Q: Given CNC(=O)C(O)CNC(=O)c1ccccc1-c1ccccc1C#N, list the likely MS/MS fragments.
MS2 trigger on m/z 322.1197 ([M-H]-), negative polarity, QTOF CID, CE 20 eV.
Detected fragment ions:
'86.0252' '26' [C3H4NO2-]
'194.0614' '100' [C13H8NO-]
'208.0769' '10' [C14H10NO-]
'236.0728' '7' [C15H10NO2-]
'277.0985' '16' [C17H13N2O2-]
'291.0779' '7' [C17H11N2O3-]
'295.1095' '23' [C17H15N2O3-]
'322.1200' '12' [C18H16N3O3-]
